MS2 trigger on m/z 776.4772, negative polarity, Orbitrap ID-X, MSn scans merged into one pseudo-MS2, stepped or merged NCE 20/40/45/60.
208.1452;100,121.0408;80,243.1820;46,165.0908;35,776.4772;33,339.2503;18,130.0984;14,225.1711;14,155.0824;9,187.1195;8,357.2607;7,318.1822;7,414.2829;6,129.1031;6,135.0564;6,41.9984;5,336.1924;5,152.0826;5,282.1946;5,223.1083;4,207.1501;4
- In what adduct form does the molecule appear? [M-H]-
- Provide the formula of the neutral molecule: C36H63N11O8
- Report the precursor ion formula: C36H62N11O8-
- Formula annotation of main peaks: 243.1820 C11H23N4O2-, 208.1452 C11H18N3O-, 165.0908 C8H11N3O-, 130.0984 C5H12N3O-, 121.0408 C6H5N2O-
- Top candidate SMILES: C(C(C)C)C(NC(=O)c1ccco1)C(=O)NC(C(=O)NCC(=O)NC(CCCN=C(N)N)C(=O)NC(CC(C)C)C(=O)NC(CCCN)C(N)=O)C(C)CC
- Which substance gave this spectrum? 2-furoyl-LIGRLO-amide
